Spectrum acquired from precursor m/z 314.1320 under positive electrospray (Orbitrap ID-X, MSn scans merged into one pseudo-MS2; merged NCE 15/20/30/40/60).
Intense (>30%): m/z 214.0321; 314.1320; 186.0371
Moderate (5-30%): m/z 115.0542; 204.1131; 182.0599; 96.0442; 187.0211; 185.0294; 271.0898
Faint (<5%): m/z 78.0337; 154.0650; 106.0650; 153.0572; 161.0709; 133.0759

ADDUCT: [M+H]+
NEUTRAL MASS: 313.1249
FORMULA: C17H19N3OS
SMILES: CN1CCN(C(=O)c2cccnc2Sc2ccccc2)CC1
NAME: 1-methyl-4-{[2-(phenylsulfanyl)-3-pyridinyl]carbonyl}piperazine
